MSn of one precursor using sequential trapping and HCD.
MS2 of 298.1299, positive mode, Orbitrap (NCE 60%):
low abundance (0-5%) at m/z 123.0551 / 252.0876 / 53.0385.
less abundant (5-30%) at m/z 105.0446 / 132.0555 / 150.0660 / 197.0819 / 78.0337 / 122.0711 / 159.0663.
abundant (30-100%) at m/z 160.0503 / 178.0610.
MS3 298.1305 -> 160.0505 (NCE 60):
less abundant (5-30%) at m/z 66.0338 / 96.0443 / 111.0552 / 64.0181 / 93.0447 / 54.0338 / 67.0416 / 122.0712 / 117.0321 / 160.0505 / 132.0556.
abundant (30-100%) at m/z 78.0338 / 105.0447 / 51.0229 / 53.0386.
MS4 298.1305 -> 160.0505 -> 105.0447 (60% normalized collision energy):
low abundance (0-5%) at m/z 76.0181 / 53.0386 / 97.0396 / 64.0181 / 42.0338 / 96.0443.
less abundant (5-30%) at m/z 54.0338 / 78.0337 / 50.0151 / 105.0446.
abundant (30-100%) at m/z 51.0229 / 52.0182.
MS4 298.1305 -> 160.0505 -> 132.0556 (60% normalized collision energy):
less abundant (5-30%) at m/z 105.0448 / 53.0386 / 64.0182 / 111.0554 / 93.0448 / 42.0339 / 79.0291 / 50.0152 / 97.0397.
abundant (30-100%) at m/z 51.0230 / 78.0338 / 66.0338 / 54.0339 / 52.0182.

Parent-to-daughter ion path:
C15H16N5O2+ -(C7H10N2O)-> C8H6N3O+ -(C2HNO)-> C6H5N2+
C15H16N5O2+ -(C7H10N2O)-> C8H6N3O+ -(CO)-> C7H6N3+
Ion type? [M+H]+
Based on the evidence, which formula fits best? C15H15N5O2
Resolved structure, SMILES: c1(C)ccn2ncc(C(=O)Nc3cccnc3OCC)c2n1
